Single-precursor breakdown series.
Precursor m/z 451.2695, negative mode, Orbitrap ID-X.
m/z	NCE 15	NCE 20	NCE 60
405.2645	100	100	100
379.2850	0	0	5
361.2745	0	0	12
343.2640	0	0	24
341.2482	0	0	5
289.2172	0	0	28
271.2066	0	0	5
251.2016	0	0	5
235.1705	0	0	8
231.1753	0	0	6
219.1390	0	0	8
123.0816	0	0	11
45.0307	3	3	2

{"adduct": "[M+HCOO]-", "fragments": "405.2645 C24H37O5-, 361.2745 C23H37O3-, 343.2640 C23H35O2-, 289.2172 C19H29O2-, 123.0816 C8H11O-", "formula": "C24H38O5", "smiles": "CC(CCC(=O)O)C1CCC2C3C(=O)CC4CC(O)CCC4(C)C3CC(O)C12C", "name": "3alpha,12alpha-Dihydroxy-7-ketocholanic acid"}
